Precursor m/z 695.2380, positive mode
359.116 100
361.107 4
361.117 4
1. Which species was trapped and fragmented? [2M+Na]+
2. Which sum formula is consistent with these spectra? C15H20N4O3S
3. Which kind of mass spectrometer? Bruker timsTOF Pro 2
4. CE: 20 eV
5. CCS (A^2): 250.1
